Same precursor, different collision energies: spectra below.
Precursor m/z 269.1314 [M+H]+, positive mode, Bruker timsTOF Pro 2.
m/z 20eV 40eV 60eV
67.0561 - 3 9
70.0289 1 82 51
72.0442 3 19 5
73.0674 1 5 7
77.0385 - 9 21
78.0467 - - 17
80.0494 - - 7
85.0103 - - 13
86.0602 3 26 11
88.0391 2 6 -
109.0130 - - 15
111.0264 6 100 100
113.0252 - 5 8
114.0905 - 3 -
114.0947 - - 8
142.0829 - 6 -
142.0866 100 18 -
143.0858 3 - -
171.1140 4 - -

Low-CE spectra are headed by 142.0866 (C7H12NO2+); high-CE spectra are headed by 111.0264 (C6H7S+).
Annotate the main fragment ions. 142.0866 C7H12NO2+, 111.0264 C6H7S+, 109.0130 C6H5S+, 86.0602 C4H8NO+, 85.0103 C4H5S+, 78.0467 C6H6+, 72.0442 C3H6NO+, 70.0289 C3H4NO+. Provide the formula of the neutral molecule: C13H20N2O2S. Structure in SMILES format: Cc1ccsc1CNC(=O)N1CCOC(C)C1C.
